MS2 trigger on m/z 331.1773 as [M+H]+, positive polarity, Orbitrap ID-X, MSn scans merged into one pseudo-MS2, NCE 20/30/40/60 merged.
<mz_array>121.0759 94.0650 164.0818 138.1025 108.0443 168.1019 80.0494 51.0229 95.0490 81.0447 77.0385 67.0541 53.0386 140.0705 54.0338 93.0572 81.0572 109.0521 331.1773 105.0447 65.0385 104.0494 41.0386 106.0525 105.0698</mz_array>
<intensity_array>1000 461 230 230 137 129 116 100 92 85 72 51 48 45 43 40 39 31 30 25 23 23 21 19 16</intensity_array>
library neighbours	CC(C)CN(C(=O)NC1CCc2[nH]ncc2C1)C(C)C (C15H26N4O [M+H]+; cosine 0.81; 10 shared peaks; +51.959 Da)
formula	C17H22N4O3
diagnostic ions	77.0385 = phenyl
groups	methoxy; urea; benzene ring; pyrazole
smiles	n1cc2c([nH]1)CCC(NC(=O)Nc1ccc(OCC)c(OC)c1)C2
